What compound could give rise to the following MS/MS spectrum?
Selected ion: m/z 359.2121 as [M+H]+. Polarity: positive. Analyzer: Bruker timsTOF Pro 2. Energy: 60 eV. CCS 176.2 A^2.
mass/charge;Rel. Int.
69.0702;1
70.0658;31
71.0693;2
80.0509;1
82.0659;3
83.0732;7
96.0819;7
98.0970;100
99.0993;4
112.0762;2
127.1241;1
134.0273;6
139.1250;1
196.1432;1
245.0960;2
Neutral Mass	358.2039
Precursor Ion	C16H31N4O3S+
Fragments	134.0273 C4H8NO2S+; 98.0970 C6H12N+; 96.0819 C6H10N+; 83.0732 C5H9N+; 70.0658 C4H8N+
Formula	C16H30N4O3S
Rdbe	4
Groups	amide, tertiary amine, sulfonamide, piperidine, piperazine
Smiles	CC1CN(C(=O)CN2CCCS2(=O)=O)CCN1C1CCN(C)CC1
